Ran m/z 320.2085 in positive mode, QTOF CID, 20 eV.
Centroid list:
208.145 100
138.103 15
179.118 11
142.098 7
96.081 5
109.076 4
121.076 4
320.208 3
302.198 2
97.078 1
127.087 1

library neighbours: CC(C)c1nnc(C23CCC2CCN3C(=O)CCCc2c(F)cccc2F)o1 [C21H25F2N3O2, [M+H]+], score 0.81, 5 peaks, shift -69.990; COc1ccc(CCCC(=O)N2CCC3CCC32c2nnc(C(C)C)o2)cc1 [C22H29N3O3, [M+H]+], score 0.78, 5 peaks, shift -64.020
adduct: [M+H]+
formula: C16H25N5O2
smiles: CC(C)c1nc(CNC2(c3noc(C(C)C)n3)CCCC2)no1
name: 1-[5-(propan-2-yl)-1,2,4-oxadiazol-3-yl]-N-{[5-(propan-2-yl)-1,2,4-oxadiazol-3-yl]methyl}cyclopentan-1-amine
